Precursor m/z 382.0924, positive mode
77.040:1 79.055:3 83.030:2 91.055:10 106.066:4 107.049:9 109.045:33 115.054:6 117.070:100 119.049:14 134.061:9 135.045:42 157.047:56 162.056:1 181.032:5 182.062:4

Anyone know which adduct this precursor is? [M+H]+. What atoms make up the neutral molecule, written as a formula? C18H17F2NO4S. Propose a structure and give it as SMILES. O=C(Cc1ccccc1OC(F)F)NC1CS(=O)(=O)Cc2ccccc21. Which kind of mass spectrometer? Bruker timsTOF Pro 2. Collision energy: 40 eV. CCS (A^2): 180.9.
